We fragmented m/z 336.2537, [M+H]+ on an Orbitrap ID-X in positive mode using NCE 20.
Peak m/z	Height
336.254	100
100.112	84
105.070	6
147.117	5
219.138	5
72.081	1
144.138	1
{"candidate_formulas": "C20H33NO3 (+1.1 ppm), C17H34FNO4 (-2.3 ppm), C15H34ClN5O (+3.7 ppm), C14H34N5O2P (+4.2 ppm); 6 CHNOPSFCl formulas within 5 ppm", "formula": "C20H33NO3", "fragments": "219.138 C14H19O2+, 147.117 C11H15+, 100.112 C6H14N+", "class": "Phenylpropanes", "name": "Oxeladin", "smiles": "c1cccc(C(CC)(CC)C(=O)OCCOCCN(CC)CC)c1"}
